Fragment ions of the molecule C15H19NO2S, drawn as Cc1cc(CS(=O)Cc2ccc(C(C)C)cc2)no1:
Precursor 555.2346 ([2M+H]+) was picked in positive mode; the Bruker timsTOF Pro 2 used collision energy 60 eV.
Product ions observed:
91.055 7 C7H7+
105.071 25 C8H9+
117.073 2
118.078 2 C9H10+
133.102 100 C10H13+
CCS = 240.7
